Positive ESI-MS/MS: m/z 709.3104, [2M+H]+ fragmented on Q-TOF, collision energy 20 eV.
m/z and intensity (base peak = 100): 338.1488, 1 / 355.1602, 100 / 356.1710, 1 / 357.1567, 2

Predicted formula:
C18H24ClFN2O2
What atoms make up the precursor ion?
C36H49Cl2F2N4O4+
What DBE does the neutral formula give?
7
